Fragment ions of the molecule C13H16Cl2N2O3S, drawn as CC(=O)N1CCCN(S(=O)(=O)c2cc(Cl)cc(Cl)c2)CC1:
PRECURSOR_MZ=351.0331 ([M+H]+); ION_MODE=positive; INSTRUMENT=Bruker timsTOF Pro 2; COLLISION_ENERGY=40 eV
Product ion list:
68.0498	13	C4H6N+
69.0572	5	C4H7N+
70.0653	9	C4H8N+
85.0761	11	C4H9N2+
99.0918	76	C5H11N2+
144.9605	6	C6H3Cl2+
208.9230	12	C6H3Cl2O2S+
237.9490	5	C7H6Cl2NO2S+
251.9643	5	C8H8Cl2NO2S+
267.9774	6
280.9916	14	C9H11Cl2N2O2S+
309.0233	100	C11H15Cl2N2O2S+
